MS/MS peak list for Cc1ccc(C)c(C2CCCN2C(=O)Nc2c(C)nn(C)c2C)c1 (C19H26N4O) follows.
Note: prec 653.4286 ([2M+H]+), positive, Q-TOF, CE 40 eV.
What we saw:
picco 152.0825: 11 = C7H10N3O+ | picco 159.1170: 3 = C12H15+ | picco 176.1438: 10 = C12H18N+ | picco 327.2185: 100 = C19H27N4O+
